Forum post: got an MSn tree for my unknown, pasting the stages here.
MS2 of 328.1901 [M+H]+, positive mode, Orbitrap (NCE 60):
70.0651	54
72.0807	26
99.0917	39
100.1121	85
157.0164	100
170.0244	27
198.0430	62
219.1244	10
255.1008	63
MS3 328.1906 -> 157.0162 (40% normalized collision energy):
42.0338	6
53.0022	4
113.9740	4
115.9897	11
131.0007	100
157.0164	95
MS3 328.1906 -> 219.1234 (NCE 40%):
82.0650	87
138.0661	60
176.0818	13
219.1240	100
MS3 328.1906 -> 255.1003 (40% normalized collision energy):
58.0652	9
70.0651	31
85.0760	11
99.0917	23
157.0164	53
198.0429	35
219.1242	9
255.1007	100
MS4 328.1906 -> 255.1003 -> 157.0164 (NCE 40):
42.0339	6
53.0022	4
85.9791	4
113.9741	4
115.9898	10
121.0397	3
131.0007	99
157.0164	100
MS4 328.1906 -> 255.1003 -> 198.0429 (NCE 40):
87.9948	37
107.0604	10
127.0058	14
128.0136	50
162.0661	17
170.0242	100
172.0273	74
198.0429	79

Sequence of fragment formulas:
C15H27ClN5O+ -(C9H21N3)-> C6H6ClN2O+
C15H27ClN5O+ -(C4H12ClN)-> C11H15N4O+
C15H27ClN5O+ -(C4H11N)-> C11H16ClN4O+ -(C5H10N2)-> C6H6ClN2O+
C15H27ClN5O+ -(C4H11N)-> C11H16ClN4O+ -(C3H7N)-> C8H9ClN3O+
{"formula": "C15H26ClN5O", "smiles": "CCN(CC)CCn1ncc(N2CCN(C)CC2)c(Cl)c1=O", "name": "4-chloro-2-[2-(diethylamino)ethyl]-5-(4-methyl-1-piperazinyl)-3(2H)-pyridazinone"}
